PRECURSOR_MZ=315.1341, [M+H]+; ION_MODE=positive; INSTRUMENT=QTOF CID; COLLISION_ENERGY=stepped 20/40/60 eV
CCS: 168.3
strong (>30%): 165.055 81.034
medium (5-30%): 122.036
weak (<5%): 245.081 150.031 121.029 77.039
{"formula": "C17H18N2O4", "precursor_ion": "C17H19N2O4+", "fragments": "165.055 C9H9O3+, 122.036 C7H6O2+, 81.034 C5H5O+", "groups": "amide, methoxy, nitrile, benzene ring, furan", "smiles": "COc1cccc(C(=O)N(CCC#N)Cc2ccco2)c1OC", "name": "N-(2-cyanoethyl)-N-[(furan-2-yl)methyl]-2,3-dimethoxybenzamide"}
